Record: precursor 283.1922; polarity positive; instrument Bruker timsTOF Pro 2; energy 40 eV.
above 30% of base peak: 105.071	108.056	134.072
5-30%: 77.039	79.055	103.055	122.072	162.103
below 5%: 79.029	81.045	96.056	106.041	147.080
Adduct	[M+H]+
Formula	C17H22N4
Smiles	Cc1ccccc1CNC1CCN(c2ncccn2)CC1
Name	N-[(2-methylphenyl)methyl]-1-(pyrimidin-2-yl)piperidin-4-amine
